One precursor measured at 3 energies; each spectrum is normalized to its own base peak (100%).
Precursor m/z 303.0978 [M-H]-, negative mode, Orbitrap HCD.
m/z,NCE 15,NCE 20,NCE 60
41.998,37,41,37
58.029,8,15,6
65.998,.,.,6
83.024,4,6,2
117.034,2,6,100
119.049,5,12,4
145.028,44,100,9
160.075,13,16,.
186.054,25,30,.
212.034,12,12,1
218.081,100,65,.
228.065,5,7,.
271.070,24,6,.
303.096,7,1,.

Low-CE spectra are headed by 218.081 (C12H12NO3-); high-CE spectra are headed by 117.034 (C8H5O-).
{"fragments": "271.070 C14H11N2O4-; 218.081 C12H12NO3-; 212.034 C12H6NO3-; 186.054 C11H8NO2-; 160.075 C10H10NO-; 145.028 C9H5O2-; 119.049 C8H7O-; 117.034 C8H5O-", "formula": "C15H16N2O5", "name": "(Chimeric precursor selection)", "smiles": "COC(=O)C1C2c3ccccc3OC1(C)NC(=O)N2C(C)=O"}
